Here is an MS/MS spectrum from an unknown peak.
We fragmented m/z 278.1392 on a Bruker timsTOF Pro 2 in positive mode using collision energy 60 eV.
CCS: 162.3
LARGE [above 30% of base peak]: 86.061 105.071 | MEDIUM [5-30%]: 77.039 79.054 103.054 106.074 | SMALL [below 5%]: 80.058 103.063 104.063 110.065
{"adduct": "[M+H]+", "formula": "C15H19NO4", "smiles": "Cc1ccc(CC(=O)N2CCOCC2CC(=O)O)cc1"}
